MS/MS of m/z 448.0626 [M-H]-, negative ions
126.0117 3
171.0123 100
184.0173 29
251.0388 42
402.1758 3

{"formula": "C21H20ClNO6S", "smiles": "COc1ccc(S(=O)(=O)C(CNC(=O)COc2ccc(Cl)cc2)c2ccco2)cc1", "instrument": "Orbitrap ID-X", "collision_energy": "NCE 20"}
